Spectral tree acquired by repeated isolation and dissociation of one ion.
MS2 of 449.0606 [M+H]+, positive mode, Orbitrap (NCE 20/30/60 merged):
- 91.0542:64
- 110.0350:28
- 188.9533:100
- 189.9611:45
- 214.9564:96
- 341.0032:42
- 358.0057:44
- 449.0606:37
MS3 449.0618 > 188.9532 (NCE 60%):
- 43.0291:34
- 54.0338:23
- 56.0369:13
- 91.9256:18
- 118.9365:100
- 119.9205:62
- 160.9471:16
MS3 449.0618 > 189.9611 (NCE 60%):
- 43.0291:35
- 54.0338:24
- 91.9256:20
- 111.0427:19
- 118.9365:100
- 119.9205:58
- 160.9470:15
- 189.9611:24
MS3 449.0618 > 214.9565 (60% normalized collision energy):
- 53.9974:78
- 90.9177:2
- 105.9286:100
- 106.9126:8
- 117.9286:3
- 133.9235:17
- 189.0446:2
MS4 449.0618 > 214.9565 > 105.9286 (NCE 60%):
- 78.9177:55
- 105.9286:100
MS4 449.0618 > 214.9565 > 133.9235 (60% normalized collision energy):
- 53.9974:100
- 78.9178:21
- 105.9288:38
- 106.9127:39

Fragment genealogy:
C22H18BrN4O2+ -(C18H14NO)-> C4H4BrN3O+
C22H18BrN4O2+ -(C18H13NO)-> C4H5BrN3O+
C22H18BrN4O2+ -(C17H14O)-> C5H4BrN4O+
FORMULA	C22H17BrN4O2
SMILES	O=c1[nH]ncc(NN=Cc2c(OCc3ccccc3)ccc3ccccc23)c1Br
